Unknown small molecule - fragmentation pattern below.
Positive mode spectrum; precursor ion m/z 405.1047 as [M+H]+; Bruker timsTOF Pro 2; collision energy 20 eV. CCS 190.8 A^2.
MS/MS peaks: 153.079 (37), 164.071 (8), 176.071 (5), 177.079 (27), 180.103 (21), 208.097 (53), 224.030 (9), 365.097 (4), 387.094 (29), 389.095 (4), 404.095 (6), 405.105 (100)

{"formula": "C15H18F2N4O5S", "smiles": "COc1ccc(NC(=O)C(C)n2nc(C(F)F)c(S(C)(=O)=O)n2)cc1OC"}
